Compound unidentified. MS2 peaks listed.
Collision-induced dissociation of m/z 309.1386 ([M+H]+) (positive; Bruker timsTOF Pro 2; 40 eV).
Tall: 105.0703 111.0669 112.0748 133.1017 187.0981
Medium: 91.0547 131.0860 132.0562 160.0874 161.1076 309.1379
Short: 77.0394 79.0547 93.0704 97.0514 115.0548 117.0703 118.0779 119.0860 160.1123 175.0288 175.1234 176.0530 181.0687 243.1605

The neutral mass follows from [M+H]+ as 309.1386 - 1.0073 = 308.1313 Da.
Note: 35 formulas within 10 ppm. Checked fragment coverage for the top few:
C12H14F2N8 +1.2 ppm, 87%
C14H20N4O2S +2.0 ppm, 89%
C14H17FN4O3 +9.3 ppm, 86%
Coverage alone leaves C14H20N4O2S and C12H14F2N8 tied. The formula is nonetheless C14H20N4O2S (+2.0 ppm, RDBE 7).
Annotated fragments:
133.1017 C10H13+, loss of C4H8N4O2S
131.0860 C10H11+, loss of C4H10N4O2S
118.0779 C9H10+, loss of C5H11N4O2S
117.0703 C9H9+, loss of C5H12N4O2S
111.0669 C4H7N4+, loss of C10H14O2S
Fragment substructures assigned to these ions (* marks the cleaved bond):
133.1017 *c1ccc(C(C)(C)C)cc1
131.0860 *c1ccc(C(C)(C)C)cc1
111.0669 *Nc1nc(CC)n[nH]1
The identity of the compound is CCc1n[nH]c(NS(=O)(=O)c2ccc(C(C)(C)C)cc2)n1, formula C14H20N4O2S.
Exact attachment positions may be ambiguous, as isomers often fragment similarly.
